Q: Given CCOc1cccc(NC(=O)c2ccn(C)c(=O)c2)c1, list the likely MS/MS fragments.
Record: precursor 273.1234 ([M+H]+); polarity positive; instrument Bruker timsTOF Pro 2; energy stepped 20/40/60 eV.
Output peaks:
x=80.050 y=9 = C5H6N+
x=108.045 y=6 = C6H6NO+
x=109.053 y=15 = C6H7NO+
x=136.040 y=12 = C7H6NO2+
x=158.060 y=3
x=176.071 y=3
x=186.056 y=3
x=217.097 y=4 = C12H13N2O2+
x=227.082 y=4 = C13H11N2O2+
x=243.077 y=11 = C13H11N2O3+
x=245.094 y=34 = C13H13N2O3+
x=273.124 y=100 = C15H17N2O3+
